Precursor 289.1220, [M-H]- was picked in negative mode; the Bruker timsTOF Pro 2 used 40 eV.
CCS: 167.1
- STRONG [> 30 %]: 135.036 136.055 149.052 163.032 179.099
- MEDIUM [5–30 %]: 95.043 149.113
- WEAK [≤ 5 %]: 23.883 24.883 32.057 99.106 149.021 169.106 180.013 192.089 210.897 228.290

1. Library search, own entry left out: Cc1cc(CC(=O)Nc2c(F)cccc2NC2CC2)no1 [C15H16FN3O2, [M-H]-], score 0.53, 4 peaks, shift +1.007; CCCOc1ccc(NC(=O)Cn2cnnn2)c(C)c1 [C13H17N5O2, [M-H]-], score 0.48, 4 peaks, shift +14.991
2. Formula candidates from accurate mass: C13H15FN6O (+0.5 ppm), C13H23O5P (+3.3 ppm), C10H16F2N6O2 (-3.5 ppm), C10H21F3N2O2S (+5.8 ppm), C15H18N2O4 (+9.0 ppm); 30 CHNOPSFCl formulas within 10 ppm
3. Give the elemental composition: C13H15FN6O
4. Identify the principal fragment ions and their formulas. 179.099 C10H12FN2-; 163.032 C8H4FN2O-; 149.052 C8H6FN2-; 136.055 C8H7FN-; 135.036 C7H4FN2-
5. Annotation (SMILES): CN1CCCN(C(=O)Cn2cnnn2)c2ccc(F)cc21
